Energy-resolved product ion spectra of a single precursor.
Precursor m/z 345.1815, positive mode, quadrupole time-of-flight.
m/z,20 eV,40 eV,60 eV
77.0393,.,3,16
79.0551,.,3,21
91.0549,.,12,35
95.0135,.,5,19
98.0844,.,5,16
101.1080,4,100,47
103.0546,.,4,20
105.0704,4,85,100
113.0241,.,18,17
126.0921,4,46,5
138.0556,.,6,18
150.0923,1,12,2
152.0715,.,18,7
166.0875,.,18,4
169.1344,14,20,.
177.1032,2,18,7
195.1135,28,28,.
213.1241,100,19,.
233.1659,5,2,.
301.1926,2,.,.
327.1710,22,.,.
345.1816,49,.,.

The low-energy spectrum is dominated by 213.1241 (C10H17N2O3+), the high-energy spectrum by 105.0704 (C8H9+).
How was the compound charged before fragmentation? [M+H]+
Annotated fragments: 327.1710 C19H23N2O3+, 213.1241 C10H17N2O3+, 195.1135 C10H15N2O2+, 177.1032 C10H13N2O+, 169.1344 C9H17N2O+, 166.0875 C9H12NO2+, 152.0715 C8H10NO2+, 150.0923 C9H12NO+
Molecular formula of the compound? C19H24N2O4
Translate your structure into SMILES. O=C(CCc1ccccc1)N1CCCN(C(=O)C2(C(=O)O)CC2)CC1
